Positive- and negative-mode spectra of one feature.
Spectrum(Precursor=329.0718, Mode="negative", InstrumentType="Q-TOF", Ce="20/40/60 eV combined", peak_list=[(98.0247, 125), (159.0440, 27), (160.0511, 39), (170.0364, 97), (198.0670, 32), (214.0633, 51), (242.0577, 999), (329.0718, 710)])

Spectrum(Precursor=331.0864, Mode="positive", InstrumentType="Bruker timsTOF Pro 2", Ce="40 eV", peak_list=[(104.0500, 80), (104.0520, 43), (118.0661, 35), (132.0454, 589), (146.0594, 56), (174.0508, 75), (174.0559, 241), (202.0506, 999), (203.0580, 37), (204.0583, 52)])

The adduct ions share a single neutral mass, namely 330.0791 from 329.0718 as [M-H]-; 330.0791 from 331.0864 as [M+H]+.
{"formula": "C15H14N4O3S", "fragments": "from the [M+H]+ precursor, 202.0506 C11H8NO3+, 174.0559 C10H8NO2+, 146.0594 C9H8NO+, 132.0454 C8H6NO+, 104.0500 C7H6N+", "smiles": "CCc1nnc(NC(=O)c2cccc(N3C(=O)CCC3=O)c2)s1"}
